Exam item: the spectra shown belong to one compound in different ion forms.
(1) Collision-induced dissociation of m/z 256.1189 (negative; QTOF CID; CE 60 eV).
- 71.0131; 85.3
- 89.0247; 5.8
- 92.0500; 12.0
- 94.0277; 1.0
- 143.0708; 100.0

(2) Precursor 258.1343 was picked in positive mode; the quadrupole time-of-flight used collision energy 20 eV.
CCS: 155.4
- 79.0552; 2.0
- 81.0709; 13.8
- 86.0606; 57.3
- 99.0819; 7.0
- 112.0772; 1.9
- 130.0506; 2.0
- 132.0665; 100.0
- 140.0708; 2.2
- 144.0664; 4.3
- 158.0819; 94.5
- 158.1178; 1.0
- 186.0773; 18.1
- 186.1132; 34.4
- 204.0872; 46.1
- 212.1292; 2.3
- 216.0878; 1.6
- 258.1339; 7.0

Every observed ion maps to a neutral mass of 257.1262 from 256.1189 as [M-H]-; 257.1270 from 258.1343 as [M+H]+.
Proposed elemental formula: C12H19NO5
Interpreted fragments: from the [M-H]- precursor, 143.0708 C7H11O3-, 92.0500 C6H6N-, 89.0247 C3H5O3-, 71.0131 C3H3O2-
Enter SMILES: CC(OCC1CC1)C(=O)N1CCOCC1C(=O)O
